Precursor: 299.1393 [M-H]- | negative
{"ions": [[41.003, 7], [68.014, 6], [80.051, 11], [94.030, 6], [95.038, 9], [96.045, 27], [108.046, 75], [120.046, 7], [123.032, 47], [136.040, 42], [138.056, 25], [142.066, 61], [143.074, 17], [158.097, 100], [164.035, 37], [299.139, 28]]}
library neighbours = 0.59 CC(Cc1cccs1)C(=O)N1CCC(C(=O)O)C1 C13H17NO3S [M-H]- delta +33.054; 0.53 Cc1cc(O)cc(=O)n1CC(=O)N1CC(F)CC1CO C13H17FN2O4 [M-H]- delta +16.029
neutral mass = 300.1474
formula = C17H20N2O3
precursor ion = C17H19N2O3-
fragments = 158.097 C11H12N-, 142.066 C10H8N-, 108.046 C6H6NO-
groups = amide, benzene ring, pyridine
smiles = O=c1cc[nH]c(C)c1OCC(=O)Nc1ccc(C(C)C)cc1
instrument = Orbitrap ID-X, MSn scans merged into one pseudo-MS2
collision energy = NCE 20/30/40/60 merged
